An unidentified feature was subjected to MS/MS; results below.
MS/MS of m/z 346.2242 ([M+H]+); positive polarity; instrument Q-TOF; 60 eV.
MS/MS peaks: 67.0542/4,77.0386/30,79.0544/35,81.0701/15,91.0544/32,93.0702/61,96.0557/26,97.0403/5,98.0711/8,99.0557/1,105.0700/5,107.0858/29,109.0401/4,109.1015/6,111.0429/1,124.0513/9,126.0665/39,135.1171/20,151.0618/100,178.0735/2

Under [M+H]+, neutral M equals 346.2242 - 1.0073 = 345.2169 Da.
19 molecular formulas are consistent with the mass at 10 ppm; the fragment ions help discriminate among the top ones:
C18H27N5O2 +1.3 ppm, 100%
C15H28FN5O3 -2.0 ppm, 77%
C16H32N3O3P -3.5 ppm, 76%
C13H28ClN9 +3.8 ppm, 89%
C15H31N5O2S -8.5 ppm, 76%
Fragment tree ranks C18H27N5O2 first (+1.3 ppm, RDBE 8).
Which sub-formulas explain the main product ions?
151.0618 C6H7N4O+, loss of C12H21NO
93.0702 C7H9+, loss of C11H19N5O2
91.0544 C7H7+, loss of C11H21N5O2
79.0544 C6H7+, loss of C12H21N5O2
77.0386 C6H5+, loss of C12H23N5O2
Bond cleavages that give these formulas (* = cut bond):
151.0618 *c1nnc2c(=O)n(C)ccn12
These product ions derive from CN(Cc1nnc2c(=O)n(C)ccn12)C(=O)CCCC1CCCCC1, molecular formula C18H27N5O2.
